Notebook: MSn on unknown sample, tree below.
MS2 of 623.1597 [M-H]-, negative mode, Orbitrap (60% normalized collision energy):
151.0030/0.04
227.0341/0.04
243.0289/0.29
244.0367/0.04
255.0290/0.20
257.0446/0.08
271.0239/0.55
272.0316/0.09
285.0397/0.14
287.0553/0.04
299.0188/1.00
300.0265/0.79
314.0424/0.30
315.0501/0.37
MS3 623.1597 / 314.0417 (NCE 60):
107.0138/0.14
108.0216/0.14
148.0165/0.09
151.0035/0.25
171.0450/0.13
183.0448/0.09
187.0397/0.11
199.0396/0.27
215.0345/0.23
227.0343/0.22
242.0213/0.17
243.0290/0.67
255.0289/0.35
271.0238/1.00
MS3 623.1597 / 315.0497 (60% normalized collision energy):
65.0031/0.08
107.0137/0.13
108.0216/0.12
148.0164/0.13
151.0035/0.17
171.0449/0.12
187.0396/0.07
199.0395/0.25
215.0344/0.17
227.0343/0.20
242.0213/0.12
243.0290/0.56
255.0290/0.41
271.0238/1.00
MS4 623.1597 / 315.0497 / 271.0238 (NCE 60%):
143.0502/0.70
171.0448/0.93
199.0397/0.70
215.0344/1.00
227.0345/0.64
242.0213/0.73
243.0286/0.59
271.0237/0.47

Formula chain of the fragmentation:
C28H31O16-, minus C12H21O9 gives C16H10O7-
C28H31O16-, minus C12H20O9 gives C16H11O7-, minus C2H4O gives C14H7O6-
Q: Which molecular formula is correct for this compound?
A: C28H32O16
Q: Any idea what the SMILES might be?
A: COc1cc(-c2oc3cc(O)cc(O)c3c(=O)c2OC2OC(COC3OC(C)C(O)C(O)C3O)C(O)C(O)C2O)ccc1O
Q: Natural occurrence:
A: Calendula officinalis, Ginkgo biloba, Artemisia capillaris, Nitraria retusa and others
